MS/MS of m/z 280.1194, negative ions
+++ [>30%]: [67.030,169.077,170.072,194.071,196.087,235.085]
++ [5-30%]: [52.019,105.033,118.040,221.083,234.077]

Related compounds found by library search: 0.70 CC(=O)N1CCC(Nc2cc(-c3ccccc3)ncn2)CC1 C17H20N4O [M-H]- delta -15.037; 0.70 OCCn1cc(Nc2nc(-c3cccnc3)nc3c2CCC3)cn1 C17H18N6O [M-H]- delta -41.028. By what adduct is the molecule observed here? [M-H]-. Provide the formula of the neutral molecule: C15H15N5O. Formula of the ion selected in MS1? C15H14N5O-. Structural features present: alcohol, benzene ring, pyrazole, pyrimidine. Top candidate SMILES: c1c(Nc2ccnc(-c3ccccc3)n2)cnn1CCO. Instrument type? Orbitrap ID-X. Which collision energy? NCE 60%.
